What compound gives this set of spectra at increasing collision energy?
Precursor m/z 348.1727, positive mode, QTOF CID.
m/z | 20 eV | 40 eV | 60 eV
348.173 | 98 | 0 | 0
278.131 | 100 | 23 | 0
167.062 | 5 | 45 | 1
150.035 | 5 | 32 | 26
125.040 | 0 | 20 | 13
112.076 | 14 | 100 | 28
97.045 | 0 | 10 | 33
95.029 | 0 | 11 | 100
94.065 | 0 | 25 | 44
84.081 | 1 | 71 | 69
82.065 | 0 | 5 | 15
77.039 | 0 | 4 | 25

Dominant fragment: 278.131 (C14H17FN3O2+) at low energy, 95.029 (C6H4F+) at high energy.
{"adduct": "[M+H]+", "fragments": "278.131 C14H17FN3O2+, 167.062 C8H8FN2O+, 125.040 C7H6FO+, 112.076 C6H10NO+, 97.045 C6H6F+, 95.029 C6H4F+, 94.065 C6H8N+, 84.081 C5H10N+", "formula": "C18H22FN3O3", "smiles": "c1c(F)cccc1OCc1noc(C2CCN(C(=O)C(C)C)CC2)n1", "name": "1-(4-{3-[(3-fluorophenoxy)methyl]-1,2,4-oxadiazol-5-yl}piperidin-1-yl)-2-methylpropan-1-one"}
